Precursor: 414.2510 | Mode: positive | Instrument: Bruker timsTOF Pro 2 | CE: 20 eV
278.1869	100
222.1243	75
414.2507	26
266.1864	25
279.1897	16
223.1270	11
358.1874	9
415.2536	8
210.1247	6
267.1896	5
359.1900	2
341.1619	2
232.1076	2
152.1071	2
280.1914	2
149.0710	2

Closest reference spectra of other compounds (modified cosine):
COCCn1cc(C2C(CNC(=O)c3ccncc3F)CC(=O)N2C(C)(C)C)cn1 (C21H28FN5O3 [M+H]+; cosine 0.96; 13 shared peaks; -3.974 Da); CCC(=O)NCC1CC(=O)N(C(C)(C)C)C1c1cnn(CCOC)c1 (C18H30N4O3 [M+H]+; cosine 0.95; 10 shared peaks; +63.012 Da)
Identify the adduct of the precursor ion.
[M+H]+
Which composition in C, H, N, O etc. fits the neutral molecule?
C22H31N5O3
Key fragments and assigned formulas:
278.1869 C15H24N3O2+; 266.1864 C14H24N3O2+; 222.1243 C11H16N3O2+
Canonical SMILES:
O=C1CC(CNC(=O)c2cncc(C)c2)C(c2cnn(CCOC)c2)N1C(C)(C)C
